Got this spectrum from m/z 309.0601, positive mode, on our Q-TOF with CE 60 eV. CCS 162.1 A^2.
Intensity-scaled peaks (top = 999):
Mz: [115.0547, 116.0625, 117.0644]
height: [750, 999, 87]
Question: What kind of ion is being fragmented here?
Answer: [M+H]+
Question: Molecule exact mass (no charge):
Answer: 308.0524
Question: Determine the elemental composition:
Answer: C14H17BrN2O
Question: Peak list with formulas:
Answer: 116.0625 C9H8+; 115.0547 C9H7+
Question: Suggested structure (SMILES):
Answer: NC1CCN(C(=O)C2(c3cccc(Br)c3)CC2)C1
